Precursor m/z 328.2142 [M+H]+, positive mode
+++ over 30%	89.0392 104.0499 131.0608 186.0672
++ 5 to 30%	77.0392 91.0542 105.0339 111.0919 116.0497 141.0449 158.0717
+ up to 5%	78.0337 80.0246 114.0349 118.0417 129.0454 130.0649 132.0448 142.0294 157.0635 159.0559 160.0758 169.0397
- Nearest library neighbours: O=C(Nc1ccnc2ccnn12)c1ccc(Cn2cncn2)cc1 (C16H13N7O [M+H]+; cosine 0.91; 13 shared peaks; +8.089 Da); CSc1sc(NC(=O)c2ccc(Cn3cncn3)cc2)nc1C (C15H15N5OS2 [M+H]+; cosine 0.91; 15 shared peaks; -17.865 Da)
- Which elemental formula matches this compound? C18H25N5O
- Are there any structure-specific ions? 105.0339 = benzoyl; 91.0542 = benzyl/tropylium; 77.0392 = phenyl
- Inferred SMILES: CCCN1CCCN(C(=O)c2ccc(Cn3cncn3)cc2)CC1
- MS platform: Bruker timsTOF Pro 2
- Energy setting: 60 eV
- CCS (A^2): 184.5
